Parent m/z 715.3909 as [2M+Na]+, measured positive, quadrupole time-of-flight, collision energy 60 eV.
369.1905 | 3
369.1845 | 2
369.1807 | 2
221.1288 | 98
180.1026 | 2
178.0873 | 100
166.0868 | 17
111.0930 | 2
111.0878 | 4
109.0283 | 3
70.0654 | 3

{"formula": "C18H26N4O3", "smiles": "Cc1ccoc1C(=O)N1CCCN(Cc2noc(C(C)(C)C)n2)CC1"}
